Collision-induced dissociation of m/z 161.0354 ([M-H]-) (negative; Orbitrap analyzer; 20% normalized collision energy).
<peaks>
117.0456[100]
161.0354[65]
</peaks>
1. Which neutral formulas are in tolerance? C8H6N2O2 (-1.5 ppm)
2. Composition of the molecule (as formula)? C8H6N2O2
3. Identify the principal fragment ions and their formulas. 117.0456 C7H5N2-
4. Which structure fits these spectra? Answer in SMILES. O=C(O)c1cccc2[nH]cnc12
